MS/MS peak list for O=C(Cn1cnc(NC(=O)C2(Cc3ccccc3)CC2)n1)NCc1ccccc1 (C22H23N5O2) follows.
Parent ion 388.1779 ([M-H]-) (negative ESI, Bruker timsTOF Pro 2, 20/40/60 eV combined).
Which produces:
strong (above 30% of base peak): m/z 199.0884, 388.1781
medium (5-30%): m/z 185.0828, 342.1240
weak (below 5%): m/z 109.0177
